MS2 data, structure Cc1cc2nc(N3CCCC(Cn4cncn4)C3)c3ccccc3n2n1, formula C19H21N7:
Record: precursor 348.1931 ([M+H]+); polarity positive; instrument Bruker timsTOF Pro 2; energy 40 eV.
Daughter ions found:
184.088:9 199.099:4 210.091:5 211.098:21 223.099:3 225.114:100 237.115:3 251.130:9 279.161:40
